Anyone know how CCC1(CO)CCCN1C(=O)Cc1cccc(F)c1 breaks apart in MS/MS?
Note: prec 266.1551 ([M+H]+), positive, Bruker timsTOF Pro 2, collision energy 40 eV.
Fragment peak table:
(109.0455; 999) [C7H6F+], (112.1125; 350) [C7H14N+], (95.0862; 303) [C7H11+], (67.0555; 67) [C5H7+], (83.0304; 59), (71.0505; 58) [C4H7O+], (113.0972; 56) [C7H13O+], (93.0706; 48)
